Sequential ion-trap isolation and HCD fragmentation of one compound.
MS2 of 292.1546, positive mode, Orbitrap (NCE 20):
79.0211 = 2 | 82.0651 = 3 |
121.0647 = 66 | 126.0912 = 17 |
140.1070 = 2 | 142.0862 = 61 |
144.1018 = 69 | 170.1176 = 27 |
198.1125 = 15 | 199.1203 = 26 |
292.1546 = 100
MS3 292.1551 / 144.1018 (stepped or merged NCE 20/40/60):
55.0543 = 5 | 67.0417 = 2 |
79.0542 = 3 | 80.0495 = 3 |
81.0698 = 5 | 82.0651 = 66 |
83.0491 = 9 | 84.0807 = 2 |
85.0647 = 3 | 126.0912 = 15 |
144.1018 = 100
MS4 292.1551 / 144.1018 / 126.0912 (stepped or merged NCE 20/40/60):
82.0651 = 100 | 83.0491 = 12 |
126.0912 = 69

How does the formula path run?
C16H22NO4+, minus C9H8O2 gives C7H14NO2+, minus H2O gives C7H12NO+
adduct	[M+H]+
formula	C16H21NO4
smiles	c1ccccc1OC(C)C(=O)N1CCC(CC(=O)O)CC1
